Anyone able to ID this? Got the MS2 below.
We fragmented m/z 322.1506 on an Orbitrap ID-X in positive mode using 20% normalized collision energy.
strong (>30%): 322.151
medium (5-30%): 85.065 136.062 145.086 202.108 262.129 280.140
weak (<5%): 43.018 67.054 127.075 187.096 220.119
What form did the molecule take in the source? [M+H]+
Exact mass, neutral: 321.1437
Which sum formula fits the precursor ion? C14H20N5O4+
Fragmentation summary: 280.140 C12H18N5O3+, 262.129 C12H16N5O2+, 202.108 C10H12N5+, 187.096 C9H15O4+, 145.086 C7H13O3+, 136.062 C5H6N5+, 85.065 C5H9O+
Which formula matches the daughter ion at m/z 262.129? C12H16N5O2+
Which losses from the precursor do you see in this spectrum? C2H2O (ketene) to 280.140; C2H4O2 (acetic acid) to 262.129
Write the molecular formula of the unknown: C14H19N5O4
Compute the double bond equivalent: 8
Class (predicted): Imidazopyrimidines / Purines and purine derivatives
What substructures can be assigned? ester, aniline nitrogen, imidazole, pyrimidine
Common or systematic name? famciclovir
Please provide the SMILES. c12cnc(N)nc1n(CCC(COC(C)=O)COC(C)=O)cn2
